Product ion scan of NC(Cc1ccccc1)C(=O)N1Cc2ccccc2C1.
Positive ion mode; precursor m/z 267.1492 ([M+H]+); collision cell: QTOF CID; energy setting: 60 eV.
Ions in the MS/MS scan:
m/z: 103.0546, y: 100
m/z: 120.0810, y: 73
m/z: 77.0387, y: 44
m/z: 91.0546, y: 39
m/z: 93.0701, y: 29
m/z: 119.0719, y: 4
m/z: 118.0655, y: 4
m/z: 102.0462, y: 3
